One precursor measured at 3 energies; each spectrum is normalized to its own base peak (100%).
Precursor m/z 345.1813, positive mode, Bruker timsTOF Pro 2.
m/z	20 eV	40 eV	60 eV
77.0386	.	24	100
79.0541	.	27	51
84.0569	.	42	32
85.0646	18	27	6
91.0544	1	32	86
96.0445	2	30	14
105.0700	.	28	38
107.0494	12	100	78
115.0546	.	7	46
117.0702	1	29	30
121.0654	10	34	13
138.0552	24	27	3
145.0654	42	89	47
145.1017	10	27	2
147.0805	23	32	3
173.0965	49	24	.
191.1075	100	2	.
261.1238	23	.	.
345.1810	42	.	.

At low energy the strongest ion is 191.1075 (C12H15O2+), but at high energy 77.0386 (C6H5+) outgrows it.
{"adduct": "[M+H]+", "fragments": "261.1238 C14H17N2O3+, 191.1075 C12H15O2+, 173.0965 C12H13O+, 147.0805 C10H11O+, 145.1017 C11H13+, 145.0654 C10H9O+, 138.0552 C7H8NO2+, 121.0654 C8H9O+", "formula": "C19H24N2O4", "smiles": "CCc1noc(C)c1C(=O)NCc1cccc(OCC2CCCO2)c1"}
